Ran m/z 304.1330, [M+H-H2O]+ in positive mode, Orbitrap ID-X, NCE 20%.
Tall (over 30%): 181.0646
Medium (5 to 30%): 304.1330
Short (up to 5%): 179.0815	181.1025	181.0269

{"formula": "C20H19NO3", "precursor_ion": "C20H18NO2+", "smiles": "c1ccc(-c2ccc(C(=O)NCC(C)(O)c3ccco3)cc2)cc1"}
